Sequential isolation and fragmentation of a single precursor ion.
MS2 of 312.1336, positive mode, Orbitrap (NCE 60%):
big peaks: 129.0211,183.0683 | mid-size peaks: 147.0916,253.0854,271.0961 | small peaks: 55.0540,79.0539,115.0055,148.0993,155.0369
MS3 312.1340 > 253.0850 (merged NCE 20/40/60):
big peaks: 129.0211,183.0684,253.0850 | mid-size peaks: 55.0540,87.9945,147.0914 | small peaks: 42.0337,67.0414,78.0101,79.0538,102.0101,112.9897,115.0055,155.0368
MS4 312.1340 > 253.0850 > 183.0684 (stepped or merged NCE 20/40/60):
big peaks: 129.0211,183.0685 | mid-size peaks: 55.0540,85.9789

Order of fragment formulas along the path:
C12H19ClN7O+ -(CH5N3)-> C11H14ClN4O+
Q: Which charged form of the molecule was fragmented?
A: [M+H]+
Q: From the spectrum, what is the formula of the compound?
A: C12H18ClN7O
Q: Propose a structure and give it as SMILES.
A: NC(N)=NC(=O)c1nc(Cl)c(N2CCCCCC2)nc1N
Q: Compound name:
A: n,n-hexamethyleneamiloride
